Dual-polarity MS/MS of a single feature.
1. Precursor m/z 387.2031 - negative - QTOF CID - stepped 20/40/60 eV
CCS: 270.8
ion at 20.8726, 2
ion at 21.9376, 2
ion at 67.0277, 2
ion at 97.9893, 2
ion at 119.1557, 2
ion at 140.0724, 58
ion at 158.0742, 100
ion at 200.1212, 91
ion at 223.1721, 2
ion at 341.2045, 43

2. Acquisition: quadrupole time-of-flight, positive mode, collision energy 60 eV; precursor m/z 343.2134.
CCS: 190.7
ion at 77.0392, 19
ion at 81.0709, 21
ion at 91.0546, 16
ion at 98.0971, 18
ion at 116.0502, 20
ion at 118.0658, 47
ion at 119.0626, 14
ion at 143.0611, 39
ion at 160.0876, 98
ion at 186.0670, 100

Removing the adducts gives 342.2049 from 387.2031 as [M+HCOO]-; 342.2061 from 343.2134 as [M+H]+.
Candidate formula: C19H26N4O2. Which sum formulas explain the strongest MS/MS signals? from the [M+H]+ precursor, 186.0670 C10H8N3O+, 160.0876 C9H10N3+, 143.0611 C9H7N2+, 81.0709 C6H9+, 77.0392 C6H5+. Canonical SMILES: CC(C)n1nc(-c2ccccc2)cc1NC(=O)NC1CCCCC1O.
